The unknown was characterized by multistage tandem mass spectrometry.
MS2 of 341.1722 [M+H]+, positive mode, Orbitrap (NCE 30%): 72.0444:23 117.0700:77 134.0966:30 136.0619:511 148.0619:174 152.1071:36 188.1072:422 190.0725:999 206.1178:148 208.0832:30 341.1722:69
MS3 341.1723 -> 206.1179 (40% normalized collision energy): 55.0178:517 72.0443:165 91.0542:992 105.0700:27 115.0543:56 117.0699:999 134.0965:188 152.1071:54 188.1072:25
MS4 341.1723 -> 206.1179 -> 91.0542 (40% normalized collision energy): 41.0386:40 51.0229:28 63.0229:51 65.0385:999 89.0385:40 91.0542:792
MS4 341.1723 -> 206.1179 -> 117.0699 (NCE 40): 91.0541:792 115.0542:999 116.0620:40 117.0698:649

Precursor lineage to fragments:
C17H21N6O2+ -(C5H5N5)-> C12H16NO2+ -(C5H9NO2)-> C7H7+
C17H21N6O2+ -(C5H5N5)-> C12H16NO2+ -(C3H7NO2)-> C9H9+
Chemical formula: C17H20N6O2. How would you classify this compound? Organic acids and derivatives > Carboxylic acids and derivatives. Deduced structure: O=C(CCNc1ncnc2nc[nH]c12)NC(CO)Cc1ccccc1.
